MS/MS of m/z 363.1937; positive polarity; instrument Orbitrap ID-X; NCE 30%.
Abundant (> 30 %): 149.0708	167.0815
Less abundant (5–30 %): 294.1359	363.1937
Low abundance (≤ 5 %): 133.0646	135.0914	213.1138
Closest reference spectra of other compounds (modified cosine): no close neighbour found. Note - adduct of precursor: [M+H]+. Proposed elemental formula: C20H22N6O. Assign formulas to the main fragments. 294.1359 C16H16N5O+, 213.1138 C12H13N4+, 149.0708 C8H9N2O+. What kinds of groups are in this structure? amide; benzene ring; pyrrolidine; pyrazole. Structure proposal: Cn1nc(C(=O)Nc2nc3ccccc3nc2N2CCCC2)cc1C1CC1.
